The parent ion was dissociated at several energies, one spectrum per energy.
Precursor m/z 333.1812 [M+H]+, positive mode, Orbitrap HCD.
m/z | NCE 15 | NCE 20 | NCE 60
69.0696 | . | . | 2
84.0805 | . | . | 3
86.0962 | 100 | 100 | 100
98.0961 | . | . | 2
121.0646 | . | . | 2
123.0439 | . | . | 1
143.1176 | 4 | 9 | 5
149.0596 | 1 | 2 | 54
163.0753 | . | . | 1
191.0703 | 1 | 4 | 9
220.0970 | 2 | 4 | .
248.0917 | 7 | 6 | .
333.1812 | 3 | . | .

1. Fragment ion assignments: 149.0596 C9H9O2+; 86.0962 C5H12N+
2. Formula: C18H24N2O4
3. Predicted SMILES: O=C(CNC(=O)CCc1ccc2c(c1)OCCO2)N1CCCCC1
